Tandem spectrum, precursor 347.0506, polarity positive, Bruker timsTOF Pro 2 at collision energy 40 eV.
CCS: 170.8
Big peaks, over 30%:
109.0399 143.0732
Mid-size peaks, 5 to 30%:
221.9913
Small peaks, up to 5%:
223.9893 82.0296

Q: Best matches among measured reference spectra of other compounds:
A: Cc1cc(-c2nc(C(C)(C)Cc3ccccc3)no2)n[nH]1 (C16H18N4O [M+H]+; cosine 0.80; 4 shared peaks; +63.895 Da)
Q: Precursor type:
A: [M+H]+
Q: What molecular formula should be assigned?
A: C15H15BrN4O
Q: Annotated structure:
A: c1(CCNC(=O)c2cn[nH]c2C)c[nH]c2ccc(Br)cc12
